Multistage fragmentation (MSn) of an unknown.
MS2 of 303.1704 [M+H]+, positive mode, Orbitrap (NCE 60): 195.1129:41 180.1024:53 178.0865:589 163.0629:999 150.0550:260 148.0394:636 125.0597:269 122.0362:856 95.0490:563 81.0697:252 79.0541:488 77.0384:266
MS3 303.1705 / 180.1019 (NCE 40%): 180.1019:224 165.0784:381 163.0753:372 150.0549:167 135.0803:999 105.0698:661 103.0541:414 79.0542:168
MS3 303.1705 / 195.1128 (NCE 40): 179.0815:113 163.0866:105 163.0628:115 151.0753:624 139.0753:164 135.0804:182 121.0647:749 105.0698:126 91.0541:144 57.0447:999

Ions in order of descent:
C17H23N2O3+, minus C7H9NO gives C10H14NO2+
C17H23N2O3+, minus C7H8O gives C10H15N2O2+
1. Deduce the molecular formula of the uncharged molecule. C17H22N2O3
2. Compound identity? N'-[1-(2,4-dimethoxyphenyl)ethylidene]spiro[2.3]hexane-1-carbohydrazide
3. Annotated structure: COc1ccc(C(C)=NNC(=O)C2CC23CCC3)c(OC)c1
